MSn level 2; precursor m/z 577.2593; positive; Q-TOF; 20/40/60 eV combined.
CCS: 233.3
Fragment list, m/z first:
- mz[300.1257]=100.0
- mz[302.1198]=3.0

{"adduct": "[2M+Na]+", "formula": "C12H23NO4S", "precursor_ion": "C24H46N2NaO8S2+", "rdbe": "2"}
